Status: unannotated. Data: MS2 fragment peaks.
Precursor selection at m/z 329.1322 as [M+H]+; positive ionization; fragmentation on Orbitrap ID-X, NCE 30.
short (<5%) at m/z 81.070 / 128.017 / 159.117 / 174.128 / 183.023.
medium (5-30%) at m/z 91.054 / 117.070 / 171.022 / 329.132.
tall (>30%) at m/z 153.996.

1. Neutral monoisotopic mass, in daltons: 328.1245
2. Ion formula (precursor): C18H21N2O2S+
3. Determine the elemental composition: C18H20N2O2S
4. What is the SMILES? NC(=O)c1csc(C(=O)N2CCCC2CCc2ccccc2)c1
